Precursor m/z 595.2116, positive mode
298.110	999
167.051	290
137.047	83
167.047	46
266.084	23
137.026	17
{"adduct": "[2M+H]+", "formula": "C14H16FNO5", "precursor_ion": "C28H33F2N2O10+", "groups": "carboxylic acid, amide, methoxy, benzene ring, morpholine, aryl fluoride", "smiles": "C(=O)(O)C1CN(C(=O)c2ccc(F)c(COC)c2)CCO1", "name": "4-[4-fluoro-3-(methoxymethyl)benzoyl]morpholine-2-carboxylic acid", "instrument": "Bruker timsTOF Pro 2", "collision_energy": "20/40/60 eV combined", "ccs": "217.9"}
